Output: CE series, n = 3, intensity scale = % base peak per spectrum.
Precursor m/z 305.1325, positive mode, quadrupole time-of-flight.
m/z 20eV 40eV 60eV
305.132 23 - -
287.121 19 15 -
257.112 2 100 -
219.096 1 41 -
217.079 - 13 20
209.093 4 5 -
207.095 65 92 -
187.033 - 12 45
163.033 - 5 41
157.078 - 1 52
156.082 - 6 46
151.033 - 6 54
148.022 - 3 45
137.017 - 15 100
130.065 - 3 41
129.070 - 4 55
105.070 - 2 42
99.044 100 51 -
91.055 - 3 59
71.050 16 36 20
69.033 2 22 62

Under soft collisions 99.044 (C5H7O2+) leads; under hard collisions 137.017 (C6H5N2S+) leads.
{"adduct": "[M+H]+", "formula": "C16H20N2O2S", "smiles": "N#Cc1c(NC(=O)C2CCOC2)sc2c1CCCCCC2"}
